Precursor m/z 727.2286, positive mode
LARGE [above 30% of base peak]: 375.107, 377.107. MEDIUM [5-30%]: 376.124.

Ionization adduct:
[2M+Na]+
Which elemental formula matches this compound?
C17H21ClN2O4
SMILES:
CC(C)NC(=O)OC1CN(C(=O)C2CCOc3ccc(Cl)cc32)C1
Instrument:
Bruker timsTOF Pro 2
Collision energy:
40 eV
Collision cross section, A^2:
256.9
